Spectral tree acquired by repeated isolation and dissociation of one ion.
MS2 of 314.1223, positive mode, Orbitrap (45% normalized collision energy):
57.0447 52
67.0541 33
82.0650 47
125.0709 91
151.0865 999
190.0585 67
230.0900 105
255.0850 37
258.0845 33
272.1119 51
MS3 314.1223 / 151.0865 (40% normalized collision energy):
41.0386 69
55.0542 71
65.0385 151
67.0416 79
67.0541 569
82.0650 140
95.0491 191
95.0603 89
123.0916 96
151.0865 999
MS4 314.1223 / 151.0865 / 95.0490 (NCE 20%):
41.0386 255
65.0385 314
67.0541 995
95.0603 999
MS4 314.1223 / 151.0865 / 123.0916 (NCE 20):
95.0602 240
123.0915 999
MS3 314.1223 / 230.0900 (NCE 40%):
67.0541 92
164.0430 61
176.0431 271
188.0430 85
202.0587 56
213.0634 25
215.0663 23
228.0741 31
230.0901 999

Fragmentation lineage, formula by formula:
C13H15F3N5O+, minus C5H4F3N3 gives C8H11N2O+, minus C2H4N2 gives C6H7O+
C13H15F3N5O+, minus C5H4F3N3 gives C8H11N2O+, minus CO gives C7H11N2+
C13H15F3N5O+, minus C3H4N2O gives C10H11F3N3+
Question: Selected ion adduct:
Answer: [M+H]+
Question: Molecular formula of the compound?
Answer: C13H14F3N5O
Question: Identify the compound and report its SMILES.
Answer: Cc1nnc(C2CCCN(c3nccc(C(F)(F)F)n3)C2)o1
